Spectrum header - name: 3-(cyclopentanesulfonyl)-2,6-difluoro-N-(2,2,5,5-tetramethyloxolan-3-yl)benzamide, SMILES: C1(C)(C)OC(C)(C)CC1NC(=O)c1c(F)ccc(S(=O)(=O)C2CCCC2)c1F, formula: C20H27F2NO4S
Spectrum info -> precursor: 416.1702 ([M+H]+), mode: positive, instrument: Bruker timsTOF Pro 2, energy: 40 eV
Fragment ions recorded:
81.0703,4 C6H9+
109.1019,51 C8H13+
140.0070,2 C7H2F2O+
141.0154,5 C7H3F2O+
203.9933,9 C7H4F2NO2S+
204.9774,59 C7H3F2O3S+
222.0038,10 C7H6F2NO3S+
273.0400,100 C12H11F2O3S+
342.0976,4 C16H18F2NO3S+
398.1594,3 C20H26F2NO3S+
